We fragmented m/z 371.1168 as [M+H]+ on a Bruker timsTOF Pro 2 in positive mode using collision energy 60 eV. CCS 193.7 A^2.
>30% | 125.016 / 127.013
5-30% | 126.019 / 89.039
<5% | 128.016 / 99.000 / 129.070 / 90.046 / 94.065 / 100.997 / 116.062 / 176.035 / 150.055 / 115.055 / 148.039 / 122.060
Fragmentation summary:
125.016 C7H6Cl+; 89.039 C7H5+
Suggest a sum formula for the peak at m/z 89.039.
C7H5+
Proposed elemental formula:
C20H19ClN2O3
Predicted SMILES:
O=C1COc2ccc(C(=O)NC(c3ccc(Cl)cc3)C3CCC3)cc2N1
Which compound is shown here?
N-[(4-chlorophenyl)(cyclobutyl)methyl]-3-oxo-3,4-dihydro-2H-1,4-benzoxazine-6-carboxamide
